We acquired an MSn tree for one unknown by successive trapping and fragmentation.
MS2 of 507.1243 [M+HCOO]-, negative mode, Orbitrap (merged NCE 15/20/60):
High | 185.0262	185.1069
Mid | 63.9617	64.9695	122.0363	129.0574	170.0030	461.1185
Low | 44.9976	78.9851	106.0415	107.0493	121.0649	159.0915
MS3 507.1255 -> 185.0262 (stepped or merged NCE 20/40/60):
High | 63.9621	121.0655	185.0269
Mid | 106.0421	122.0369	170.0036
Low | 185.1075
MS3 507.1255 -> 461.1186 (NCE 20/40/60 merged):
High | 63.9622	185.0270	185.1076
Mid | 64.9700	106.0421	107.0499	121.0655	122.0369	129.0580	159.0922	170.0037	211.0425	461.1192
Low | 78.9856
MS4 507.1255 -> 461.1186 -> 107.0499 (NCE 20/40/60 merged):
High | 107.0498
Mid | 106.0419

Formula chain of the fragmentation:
C23H27N2O7S2- -(CH2O2)-> C22H25N2O5S2- -(C15H18N2O4S2)-> C7H7O-
- Which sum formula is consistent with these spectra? C22H26N2O5S2
- Top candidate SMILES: COc1ccc(S(=O)(=O)C2CS(=O)(=O)CC2NCCc2c[nH]c3ccccc23)cc1C
